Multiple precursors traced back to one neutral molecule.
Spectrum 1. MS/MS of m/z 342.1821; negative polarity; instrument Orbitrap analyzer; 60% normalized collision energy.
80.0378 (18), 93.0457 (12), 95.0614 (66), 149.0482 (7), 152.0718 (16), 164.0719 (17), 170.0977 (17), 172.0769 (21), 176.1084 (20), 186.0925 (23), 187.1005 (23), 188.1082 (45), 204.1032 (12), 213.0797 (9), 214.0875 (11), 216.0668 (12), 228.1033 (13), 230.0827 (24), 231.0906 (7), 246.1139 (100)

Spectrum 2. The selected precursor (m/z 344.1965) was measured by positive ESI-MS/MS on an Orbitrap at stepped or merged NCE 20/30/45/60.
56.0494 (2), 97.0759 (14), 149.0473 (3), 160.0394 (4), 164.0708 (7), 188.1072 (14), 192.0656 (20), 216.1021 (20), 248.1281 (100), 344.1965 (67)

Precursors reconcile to 343.1894 from 342.1821 as [M-H]-; 343.1892 from 344.1965 as [M+H]+.
Formula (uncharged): C19H25N3O3
Major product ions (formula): from the [M+H]+ precursor, 248.1281 C14H18NO3+, 216.1021 C13H14NO2+, 192.0656 C10H10NO3+, 188.1072 C12H14NO+, 97.0759 C5H9N2+
Enter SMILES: COC(=O)C1=C(C)NC2=C(C(=O)CC(C)(C)C2)C1c1cnn(C)c1C
